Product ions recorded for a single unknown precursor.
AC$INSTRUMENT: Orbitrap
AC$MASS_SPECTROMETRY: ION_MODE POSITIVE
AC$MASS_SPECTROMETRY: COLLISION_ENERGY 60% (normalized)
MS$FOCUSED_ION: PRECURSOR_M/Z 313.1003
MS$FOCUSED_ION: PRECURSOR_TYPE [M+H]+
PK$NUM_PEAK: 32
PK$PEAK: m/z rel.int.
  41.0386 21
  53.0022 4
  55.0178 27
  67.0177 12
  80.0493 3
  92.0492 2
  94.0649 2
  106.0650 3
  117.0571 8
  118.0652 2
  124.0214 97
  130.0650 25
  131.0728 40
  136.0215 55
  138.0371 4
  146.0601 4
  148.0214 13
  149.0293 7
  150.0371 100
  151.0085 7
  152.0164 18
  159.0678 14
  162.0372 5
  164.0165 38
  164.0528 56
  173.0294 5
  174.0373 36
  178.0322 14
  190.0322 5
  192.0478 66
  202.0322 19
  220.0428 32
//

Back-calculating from [M+H]+, 313.1003 - 1.0073 yields a neutral mass of 312.0930 Da.
Note: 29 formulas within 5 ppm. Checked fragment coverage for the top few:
C17H16N2O2S -0.7 ppm, 100%
C8H18FN6O2PS -1.1 ppm, 93%
C10H13FN8OS +4.2 ppm, 96%
C14H17FN2O3S -4.4 ppm, 100%
Parsimony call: C17H16N2O2S (-0.7 ppm, RDBE 11) beats C14H17FN2O3S, which covers the fragments equally but needs more heteroatom kinds.
Going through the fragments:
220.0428 C11H10NO2S+, loss of C6H7N
192.0478 C10H10NOS+, loss of C7H7NO
174.0373 C10H8NS+, loss of C7H9NO2
164.0528 C9H10NS+, loss of C8H7NO2
164.0165 C8H6NOS+, loss of C9H11NO
150.0371 C8H8NS+, loss of C9H9NO2
136.0215 C7H6NS+, loss of C10H11NO2
131.0728 C9H9N+, loss of C8H8NO2S
124.0214 C6H6NS+, loss of C11H11NO2
Portions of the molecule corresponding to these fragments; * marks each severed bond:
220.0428 *C(=O)CC1CSc2ccccc2NC1=O
192.0478 *CC1CSc2ccccc2NC1=O
164.0165 *CSc1ccccc1NC(*)=O
136.0215 *CSc1ccccc1N*
The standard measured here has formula C17H16N2O2S and structure O=C(CC1CSc2ccccc2NC1=O)Nc1ccccc1.
